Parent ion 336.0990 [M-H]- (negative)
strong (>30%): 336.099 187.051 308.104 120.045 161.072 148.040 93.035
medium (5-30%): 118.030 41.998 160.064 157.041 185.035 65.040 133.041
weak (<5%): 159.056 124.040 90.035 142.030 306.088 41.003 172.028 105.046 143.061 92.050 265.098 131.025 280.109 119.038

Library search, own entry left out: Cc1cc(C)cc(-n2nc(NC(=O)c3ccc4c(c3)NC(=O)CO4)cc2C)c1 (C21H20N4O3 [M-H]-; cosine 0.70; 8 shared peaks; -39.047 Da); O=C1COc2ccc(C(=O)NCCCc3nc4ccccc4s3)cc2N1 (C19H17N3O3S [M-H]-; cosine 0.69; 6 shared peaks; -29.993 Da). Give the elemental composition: C18H15N3O4. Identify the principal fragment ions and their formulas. 308.104 C17H14N3O3-, 187.051 C10H7N2O2-, 120.045 C7H6NO-. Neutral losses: CO (carbon monoxide) to 308.104. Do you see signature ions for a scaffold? 41.998 = cyanate. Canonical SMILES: O=C1CCc2cc(NC(=O)c3ccc4c(c3)OCC(=O)N4)ccc2N1. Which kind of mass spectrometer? Orbitrap ID-X, MSn scans merged into one pseudo-MS2. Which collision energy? NCE 20/40/45/60 merged.
